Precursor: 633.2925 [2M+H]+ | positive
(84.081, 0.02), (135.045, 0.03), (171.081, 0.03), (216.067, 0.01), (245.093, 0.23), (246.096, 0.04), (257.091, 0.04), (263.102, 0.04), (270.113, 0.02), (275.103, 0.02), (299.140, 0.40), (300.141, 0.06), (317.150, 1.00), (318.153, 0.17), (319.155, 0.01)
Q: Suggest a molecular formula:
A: C17H20N2O4
Q: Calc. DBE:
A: 9
Q: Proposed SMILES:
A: O=C(O)c1cccc(CNC(=O)C2CC(=O)N(CC3CC3)C2)c1
Q: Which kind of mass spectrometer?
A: Bruker timsTOF Pro 2
Q: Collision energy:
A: stepped 20/40/60 eV
Q: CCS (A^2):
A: 235.2
